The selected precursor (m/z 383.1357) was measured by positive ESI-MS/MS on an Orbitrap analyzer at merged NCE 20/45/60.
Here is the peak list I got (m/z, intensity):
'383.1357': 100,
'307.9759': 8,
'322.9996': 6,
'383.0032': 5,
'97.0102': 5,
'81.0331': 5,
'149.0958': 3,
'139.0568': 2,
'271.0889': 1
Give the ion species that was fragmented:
[M+Na]+
What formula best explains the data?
C14H24N4O5S
Give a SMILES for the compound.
COc1nn(C)cc1C(=O)NCC1(OC)CCN(S(C)(=O)=O)CC1
